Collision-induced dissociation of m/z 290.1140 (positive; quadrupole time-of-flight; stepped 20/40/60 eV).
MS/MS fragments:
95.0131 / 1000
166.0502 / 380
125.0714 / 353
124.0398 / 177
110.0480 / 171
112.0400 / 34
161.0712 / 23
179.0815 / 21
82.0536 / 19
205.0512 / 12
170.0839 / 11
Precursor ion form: [M+H]+. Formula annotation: C14H15N3O4. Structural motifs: amide, methoxy, pyridine, furan. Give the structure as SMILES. COc1ncccc1NC(=O)CCNC(=O)c1ccoc1. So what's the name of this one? 3-[(furan-3-yl)formamido]-N-(2-methoxypyridin-3-yl)propanamide.
